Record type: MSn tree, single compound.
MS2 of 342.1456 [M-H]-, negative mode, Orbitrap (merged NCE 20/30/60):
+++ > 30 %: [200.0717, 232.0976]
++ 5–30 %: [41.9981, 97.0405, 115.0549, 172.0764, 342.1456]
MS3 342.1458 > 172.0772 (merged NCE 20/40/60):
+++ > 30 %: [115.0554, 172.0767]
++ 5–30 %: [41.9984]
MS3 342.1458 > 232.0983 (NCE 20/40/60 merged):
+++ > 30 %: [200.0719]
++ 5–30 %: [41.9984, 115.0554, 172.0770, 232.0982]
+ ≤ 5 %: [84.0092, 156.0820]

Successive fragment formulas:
C18H20N3O4- -(C7H10N2O3)-> C11H10NO-
C18H20N3O4- -(C5H6N2O)-> C13H14NO3-
{"formula": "C18H21N3O4", "smiles": "COC(=O)C(Cc1c[nH]n(C)c1=O)NC(=O)C1Cc2ccccc2C1"}
